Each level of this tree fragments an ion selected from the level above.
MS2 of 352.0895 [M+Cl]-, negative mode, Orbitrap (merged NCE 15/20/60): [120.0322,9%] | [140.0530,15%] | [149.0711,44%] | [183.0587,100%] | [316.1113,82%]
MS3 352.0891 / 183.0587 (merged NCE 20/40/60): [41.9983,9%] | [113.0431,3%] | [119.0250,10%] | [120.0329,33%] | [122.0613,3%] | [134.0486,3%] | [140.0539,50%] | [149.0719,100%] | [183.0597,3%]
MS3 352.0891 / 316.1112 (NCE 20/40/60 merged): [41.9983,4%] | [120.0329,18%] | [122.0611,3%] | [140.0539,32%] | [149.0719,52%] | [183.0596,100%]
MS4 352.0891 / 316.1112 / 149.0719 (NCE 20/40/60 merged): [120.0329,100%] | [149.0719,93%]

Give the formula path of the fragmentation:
C16H19ClN3O2S-, minus ClH gives C16H18N3O2S-, minus C8H9NOS gives C8H9N2O-
FORMULA	C16H19N3O2S
SMILES	CCc1c(C)sc(NC(=O)Nc2ccc(C)cc2)c1C(N)=O
